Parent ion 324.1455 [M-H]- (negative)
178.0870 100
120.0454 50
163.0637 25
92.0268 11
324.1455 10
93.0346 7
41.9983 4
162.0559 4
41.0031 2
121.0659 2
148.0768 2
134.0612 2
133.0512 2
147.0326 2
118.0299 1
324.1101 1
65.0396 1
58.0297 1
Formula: C17H19N5O2
Fragments: 178.0870 C10H12NO2-; 163.0637 C9H9NO2-; 120.0454 C7H6NO-; 93.0346 C6H5O-; 92.0268 C6H4O-
Groups: amide, methoxy, benzene ring, imidazole
Smiles: O=C(CCNc1cnc2cnccn12)NCc1cccc(OC)c1
Name: 3-({IMIDAZO[1,2-A]PYRAZIN-3-YL}AMINO)-N-[(3-METHOXYPHENYL)METHYL]PROPANAMIDE
Instrument: Orbitrap ID-X, MSn scans merged into one pseudo-MS2
Collision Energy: NCE 20/30/40/60 merged
